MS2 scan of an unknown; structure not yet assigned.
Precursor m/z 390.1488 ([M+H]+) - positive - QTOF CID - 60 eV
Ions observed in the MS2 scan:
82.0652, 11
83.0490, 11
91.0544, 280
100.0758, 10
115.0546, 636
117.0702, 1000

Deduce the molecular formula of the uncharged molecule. C19H23N3O4S. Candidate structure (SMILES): O=S(=O)(NCC1CCC(c2nc(C3CC3)no2)O1)C1Cc2ccccc2C1.
